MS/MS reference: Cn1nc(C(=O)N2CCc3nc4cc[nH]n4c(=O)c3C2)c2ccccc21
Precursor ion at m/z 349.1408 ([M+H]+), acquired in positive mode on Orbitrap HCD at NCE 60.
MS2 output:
strong (>30%): 159.0551 [C9H7N2O+]
medium (5-30%): 80.0491 119.0601 [C7H7N2+] 146.0711 [C8H8N3+] 174.0663 [C9H8N3O+] 177.0659
weak (<5%): 67.0287 81.0568 91.0537 104.0492 110.0234 135.0443 162.0662 [C8H8N3O+]
